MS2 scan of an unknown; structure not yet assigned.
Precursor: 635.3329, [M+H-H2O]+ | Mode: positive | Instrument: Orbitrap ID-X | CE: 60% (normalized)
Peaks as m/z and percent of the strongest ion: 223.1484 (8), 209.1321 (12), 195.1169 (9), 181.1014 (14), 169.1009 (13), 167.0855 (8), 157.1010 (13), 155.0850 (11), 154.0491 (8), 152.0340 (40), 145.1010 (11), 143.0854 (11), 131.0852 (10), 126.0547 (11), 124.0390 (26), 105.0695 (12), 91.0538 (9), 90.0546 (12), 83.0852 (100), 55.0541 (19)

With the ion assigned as [M+H-H2O]+, the free molecule has mass 635.3329 + 17.0033 = 652.3362.
Only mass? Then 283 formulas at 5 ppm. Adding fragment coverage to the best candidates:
C31H45N10O4P -0.2 ppm, 100%
C32H44F4N6O4 +0.3 ppm, 100%
C36H48N2O9 +0.3 ppm, 100%
C32H45ClN10O3 -0.4 ppm, 100%
Equal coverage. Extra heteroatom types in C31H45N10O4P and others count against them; C36H48N2O9 stands (+0.3 ppm, RDBE 14).
Formulas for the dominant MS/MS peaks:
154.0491 C7H8NO3+, loss of C29H39NO5
126.0547 C6H8NO2+, loss of C30H39NO6
124.0390 C6H6NO2+, loss of C30H41NO6
91.0538 C7H7+, loss of C29H40N2O8
90.0546 C3H8NO2+, loss of C33H39NO6
83.0852 C6H11+, loss of C30H36N2O8
55.0541 C4H7+, loss of C32H40N2O8
Assign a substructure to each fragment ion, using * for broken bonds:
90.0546 *NC(C)C(=O)O*
83.0852 *C1CCCCC1
Which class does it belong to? Carboxylic acids and derivatives
Answer: Hydroxymycotrienin A; C36H48N2O9; C(C)(NC(=O)C1CCCCC1)C(=O)OC1CC=CC=CC=CC(OC)CC(=O)NC2=CC(=O)C(O)=C(CCC=C(C)C(O)C1C)C2=O
